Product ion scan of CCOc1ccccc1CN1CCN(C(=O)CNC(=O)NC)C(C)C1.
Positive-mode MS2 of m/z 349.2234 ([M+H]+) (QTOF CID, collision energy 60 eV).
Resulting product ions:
strong (>30%): 91.055
medium (5-30%): 77.040 79.055 107.050 107.086 115.055 135.081
weak (<5%): 65.040 105.070 117.070
